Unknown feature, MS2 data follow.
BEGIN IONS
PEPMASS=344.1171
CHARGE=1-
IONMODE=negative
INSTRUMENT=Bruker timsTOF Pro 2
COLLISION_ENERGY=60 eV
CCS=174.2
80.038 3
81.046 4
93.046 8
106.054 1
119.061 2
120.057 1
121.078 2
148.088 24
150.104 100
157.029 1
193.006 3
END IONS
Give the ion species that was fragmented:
[M-H]-
Assign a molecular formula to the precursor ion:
C18H19ClN3O2-
Fragmentation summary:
150.104 C8H12N3-; 148.088 C8H10N3-; 93.046 C5H5N2-; 81.046 C4H5N2-; 80.038 C4H4N2-
The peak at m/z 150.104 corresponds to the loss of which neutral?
C10H7ClO2
Which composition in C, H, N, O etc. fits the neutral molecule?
C18H20ClN3O2
Which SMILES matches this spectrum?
O=C(Cc1cc(Cl)cc2c1OCC2)N1CCCC(c2ncc[nH]2)C1
